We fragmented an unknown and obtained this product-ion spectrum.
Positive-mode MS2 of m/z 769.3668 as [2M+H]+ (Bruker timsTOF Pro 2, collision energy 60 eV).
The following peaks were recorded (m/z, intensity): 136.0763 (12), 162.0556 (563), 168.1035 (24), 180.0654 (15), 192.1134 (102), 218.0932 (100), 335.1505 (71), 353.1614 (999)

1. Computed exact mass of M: 384.1798
2. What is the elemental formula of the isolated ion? C40H49N8O8+
3. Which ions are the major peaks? 353.1614 C19H21N4O3+, 335.1505 C19H19N4O2+, 218.0932 C11H12N3O2+, 192.1134 C10H14N3O+, 162.0556 C9H8NO2+
4. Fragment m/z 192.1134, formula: C10H14N3O+
5. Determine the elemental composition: C20H24N4O4
6. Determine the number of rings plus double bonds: 11
7. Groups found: ester, amide, methoxy, urea, benzene ring
8. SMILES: CCc1[nH]c(C(=O)Nc2cccc(N3CCCNC3=O)c2)c(C)c1C(=O)OC
